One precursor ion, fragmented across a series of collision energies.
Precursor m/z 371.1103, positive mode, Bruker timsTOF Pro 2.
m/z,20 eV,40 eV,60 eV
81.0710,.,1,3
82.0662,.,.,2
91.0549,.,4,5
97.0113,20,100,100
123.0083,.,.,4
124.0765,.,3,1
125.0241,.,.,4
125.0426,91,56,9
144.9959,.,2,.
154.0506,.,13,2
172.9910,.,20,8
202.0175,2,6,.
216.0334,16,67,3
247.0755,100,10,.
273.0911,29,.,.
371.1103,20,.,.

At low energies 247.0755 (C9H15N2O4S+) dominates the spectrum; 97.0113 (C5H5S+) does so at high energies.
Precursor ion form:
[M+H]+
Which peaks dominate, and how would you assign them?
273.0911 C11H17N2O4S+; 247.0755 C9H15N2O4S+; 216.0334 C8H10NO4S+; 172.9910 C6H5O4S+; 125.0426 C7H9S+; 97.0113 C5H5S+
Formula:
C16H22N2O4S2
Which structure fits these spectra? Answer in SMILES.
Cc1oc(C(=O)N(C)C(C)Cc2ccsc2)cc1S(=O)(=O)N(C)C
